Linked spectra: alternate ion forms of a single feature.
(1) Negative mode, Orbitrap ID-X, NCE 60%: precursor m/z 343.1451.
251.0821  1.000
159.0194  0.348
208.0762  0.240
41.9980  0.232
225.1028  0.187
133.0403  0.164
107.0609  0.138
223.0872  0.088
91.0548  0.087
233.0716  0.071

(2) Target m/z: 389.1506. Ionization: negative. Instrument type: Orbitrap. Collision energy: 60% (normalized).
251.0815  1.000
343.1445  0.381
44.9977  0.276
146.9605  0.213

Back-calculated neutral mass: 344.1524 from 343.1451 as [M-H]-; 344.1524 from 389.1506 as [M+HCOO]-.
Molecular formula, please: C22H20N2O2
Annotate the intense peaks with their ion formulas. from the [M+HCOO]- precursor, 343.1445 C22H19N2O2-, 251.0815 C15H11N2O2-
Give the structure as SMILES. Cc1ccc(C(=O)Nc2cccc(NC(=O)c3ccc(C)cc3)c2)cc1
